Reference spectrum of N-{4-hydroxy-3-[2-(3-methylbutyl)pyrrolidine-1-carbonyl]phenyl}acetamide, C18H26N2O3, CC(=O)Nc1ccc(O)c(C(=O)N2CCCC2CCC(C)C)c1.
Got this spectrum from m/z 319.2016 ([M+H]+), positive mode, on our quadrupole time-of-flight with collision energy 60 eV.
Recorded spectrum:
m/e	Int.	annotation
178.051	43	C9H8NO3+
150.056	18	C8H8NO2+
137.024	3
136.040	18	C7H6NO2+
122.061	11	C7H8NO+
115.055	5
110.061	10	C6H8NO+
109.029	8
108.045	100	C6H6NO+
94.066	4	C6H8N+
93.034	3	C6H5O+
92.050	4	C6H6N+
91.055	4
81.034	18	C5H5O+
80.050	75	C5H6N+
Collision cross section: 176.1
